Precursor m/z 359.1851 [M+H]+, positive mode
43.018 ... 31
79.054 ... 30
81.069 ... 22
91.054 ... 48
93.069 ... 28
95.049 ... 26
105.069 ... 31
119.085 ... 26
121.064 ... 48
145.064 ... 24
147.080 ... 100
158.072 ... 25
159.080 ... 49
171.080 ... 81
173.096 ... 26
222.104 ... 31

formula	C21H26O5
fragments	171.080 C12H11O+; 159.080 C11H11O+; 147.080 C10H11O+
smiles	CC12C=CC(=O)C=C1CCC1C2C(=O)CC2(C)C1CCC2(O)C(=O)CO
name	prednisone
instrument	Orbitrap ID-X
collision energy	NCE 60%
